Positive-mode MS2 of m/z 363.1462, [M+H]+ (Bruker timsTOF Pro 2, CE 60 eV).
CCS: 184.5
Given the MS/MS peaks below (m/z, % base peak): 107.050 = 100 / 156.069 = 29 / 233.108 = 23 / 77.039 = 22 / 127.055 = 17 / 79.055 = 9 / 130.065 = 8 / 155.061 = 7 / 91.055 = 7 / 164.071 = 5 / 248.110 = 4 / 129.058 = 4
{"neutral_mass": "362.1379", "precursor_ion": "C20H19N4O3+", "fragments": "156.069 C10H8N2+; 107.050 C7H7O+; 77.039 C6H5+", "diagnostic_ions": "91.055 = benzyl/tropylium, 77.039 = phenyl", "formula": "C20H18N4O3", "rdbe": "14", "groups": "amide; benzene ring", "smiles": "NC(=O)COc1cccc(CNC(=O)c2cnnc(-c3ccccc3)c2)c1"}
